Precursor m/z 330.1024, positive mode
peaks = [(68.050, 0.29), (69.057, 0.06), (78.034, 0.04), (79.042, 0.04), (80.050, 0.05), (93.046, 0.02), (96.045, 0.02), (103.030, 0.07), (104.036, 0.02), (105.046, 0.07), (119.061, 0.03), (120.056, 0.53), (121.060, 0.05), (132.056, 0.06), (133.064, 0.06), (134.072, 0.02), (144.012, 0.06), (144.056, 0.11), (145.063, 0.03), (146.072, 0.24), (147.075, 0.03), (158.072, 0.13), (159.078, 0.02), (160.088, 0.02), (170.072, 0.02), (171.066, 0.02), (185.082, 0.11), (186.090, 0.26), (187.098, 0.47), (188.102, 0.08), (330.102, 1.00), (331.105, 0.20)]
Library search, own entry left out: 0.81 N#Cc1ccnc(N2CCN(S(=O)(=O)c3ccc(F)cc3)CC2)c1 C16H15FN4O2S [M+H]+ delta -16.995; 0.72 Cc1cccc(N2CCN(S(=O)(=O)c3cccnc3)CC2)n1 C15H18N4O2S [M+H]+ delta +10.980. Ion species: [M+H]+. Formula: C15H15N5O2S. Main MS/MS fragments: 187.098 C10H11N4+, 158.072 C9H8N3+, 146.072 C8H8N3+, 120.056 C6H6N3+, 68.050 C4H6N+. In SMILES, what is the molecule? N#Cc1cccnc1N1CCN(S(=O)(=O)c2cccnc2)CC1. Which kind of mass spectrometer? Bruker timsTOF Pro 2. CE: 20/40/60 eV combined. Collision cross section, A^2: 168.1.
